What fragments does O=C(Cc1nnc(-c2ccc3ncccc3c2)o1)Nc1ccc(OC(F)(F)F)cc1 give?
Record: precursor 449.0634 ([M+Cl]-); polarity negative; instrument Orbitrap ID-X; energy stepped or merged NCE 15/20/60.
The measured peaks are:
intense, over 30%: m/z 413.0859 [C20H12F3N4O3-]	210.0663 [C12H8N3O-]	65.9979 [C3NO-]
moderate, 5 to 30%: m/z 236.0454	176.0320	168.0558	140.0496	84.9900 [CF3O-]
